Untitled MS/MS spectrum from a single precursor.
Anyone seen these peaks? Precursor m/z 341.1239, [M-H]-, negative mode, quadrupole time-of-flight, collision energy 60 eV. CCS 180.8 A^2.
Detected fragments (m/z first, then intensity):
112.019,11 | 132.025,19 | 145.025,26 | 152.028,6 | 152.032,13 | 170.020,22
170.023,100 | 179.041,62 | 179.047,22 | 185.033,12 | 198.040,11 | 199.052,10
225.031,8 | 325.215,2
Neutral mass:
342.1304
Best-matching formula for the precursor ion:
C15H16F3N4O2-
Fragment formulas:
145.025 C7H4F3-
Ion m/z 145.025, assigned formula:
C7H4F3-
Assign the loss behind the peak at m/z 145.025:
C8H12N4O2
Molecular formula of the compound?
C15H17F3N4O2
RDBE:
8
Please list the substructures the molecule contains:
alcohol; urea; benzene ring; pyrazole; trifluoromethyl
Canonical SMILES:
CC(CO)N(C)C(=O)Nc1cnn(-c2ccc(C(F)(F)F)cc2)c1
